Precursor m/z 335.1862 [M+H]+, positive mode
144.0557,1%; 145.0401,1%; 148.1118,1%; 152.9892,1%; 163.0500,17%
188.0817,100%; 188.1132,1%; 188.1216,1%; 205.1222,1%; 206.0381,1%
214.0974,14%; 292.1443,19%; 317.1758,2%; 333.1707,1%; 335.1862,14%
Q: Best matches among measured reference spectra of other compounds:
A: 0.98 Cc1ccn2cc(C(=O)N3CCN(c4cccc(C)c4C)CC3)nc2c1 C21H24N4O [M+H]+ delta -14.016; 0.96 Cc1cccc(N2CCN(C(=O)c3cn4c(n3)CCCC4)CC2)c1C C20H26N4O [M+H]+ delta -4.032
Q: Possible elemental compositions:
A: C16H27FO6 (-0.7 ppm), C20H22N4O (-1.3 ppm), C17H28F2O2S (+3.3 ppm); 15 CHNOPSFCl formulas within 5 ppm
Q: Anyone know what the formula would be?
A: C20H22N4O
Q: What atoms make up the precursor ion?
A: C20H23N4O+
Q: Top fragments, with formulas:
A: 292.1443 C18H18N3O+; 214.0974 C12H12N3O+; 188.0817 C10H10N3O+
Q: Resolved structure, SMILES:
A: N1(C(=O)c2cn3ccccc3n2)CCN(c2cc(C)ccc2C)CC1
Q: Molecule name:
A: 1-(2,5-DIMETHYLPHENYL)-4-{IMIDAZO[1,2-A]PYRIDINE-2-CARBONYL}PIPERAZINE
Q: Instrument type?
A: Orbitrap ID-X
Q: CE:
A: 30% (normalized)
